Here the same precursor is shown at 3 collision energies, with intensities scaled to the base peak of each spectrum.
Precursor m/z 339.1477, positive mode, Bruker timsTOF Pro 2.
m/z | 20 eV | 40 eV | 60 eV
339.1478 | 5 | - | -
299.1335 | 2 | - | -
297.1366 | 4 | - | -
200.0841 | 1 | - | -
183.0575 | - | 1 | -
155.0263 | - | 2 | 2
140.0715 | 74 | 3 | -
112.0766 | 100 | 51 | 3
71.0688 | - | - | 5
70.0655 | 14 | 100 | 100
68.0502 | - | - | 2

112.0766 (C6H10NO+) dominates at low energy and 70.0655 (C4H8N+) at high energy.
{"adduct": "[M+H]+", "fragments": "140.0715 C7H10NO2+; 112.0766 C6H10NO+; 70.0655 C4H8N+", "formula": "C17H23ClN2O3", "smiles": "CCOc1ccc(Cl)cc1CCNC(=O)C1CCCN1C(C)=O"}
